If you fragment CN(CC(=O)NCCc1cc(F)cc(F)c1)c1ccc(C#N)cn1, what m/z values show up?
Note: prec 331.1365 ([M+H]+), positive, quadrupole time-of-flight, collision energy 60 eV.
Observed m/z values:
mz,intensity,formula
76.0181,4,C5H2N+
78.0341,4,C5H4N+
92.0502,5,
103.0299,46,
105.0453,23,C6H5N2+
117.0455,4,
118.0530,4,C7H6N2+
119.0612,35,
120.0564,15,
129.0454,6,
144.0568,6,
146.0720,100,
CCS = 173.3
